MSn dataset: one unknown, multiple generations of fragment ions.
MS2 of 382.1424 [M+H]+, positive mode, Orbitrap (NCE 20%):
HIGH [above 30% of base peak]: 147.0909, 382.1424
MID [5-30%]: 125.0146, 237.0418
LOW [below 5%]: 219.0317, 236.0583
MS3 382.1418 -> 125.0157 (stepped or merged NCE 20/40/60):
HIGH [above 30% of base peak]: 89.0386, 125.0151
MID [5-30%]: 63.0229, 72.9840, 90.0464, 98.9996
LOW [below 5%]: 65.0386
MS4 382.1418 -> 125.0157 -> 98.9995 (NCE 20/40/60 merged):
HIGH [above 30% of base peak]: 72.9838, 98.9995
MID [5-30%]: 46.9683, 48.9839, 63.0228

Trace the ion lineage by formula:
C20H21ClN5O+ -(C13H15N5O)-> C7H6Cl+ -(C2H2)-> C5H4Cl+
Question: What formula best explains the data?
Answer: C20H20ClN5O
Question: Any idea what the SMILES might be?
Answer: CN(C)c1ccc(C=NNC(=O)c2ccn(Cc3ccc(Cl)cc3)n2)cc1
